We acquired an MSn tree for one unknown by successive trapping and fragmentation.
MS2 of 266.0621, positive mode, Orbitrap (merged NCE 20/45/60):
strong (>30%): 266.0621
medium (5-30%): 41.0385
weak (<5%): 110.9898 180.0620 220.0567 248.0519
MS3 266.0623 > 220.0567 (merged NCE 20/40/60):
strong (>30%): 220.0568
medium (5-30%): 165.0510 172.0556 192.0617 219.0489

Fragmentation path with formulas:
C13H10F2NO3+ -(CH2O2)-> C12H8F2NO+
1. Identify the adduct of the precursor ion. [M+H]+
2. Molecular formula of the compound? C13H9F2NO3
3. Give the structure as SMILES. O=C(O)c1cn(C2CC2)c2cc(F)c(F)cc2c1=O
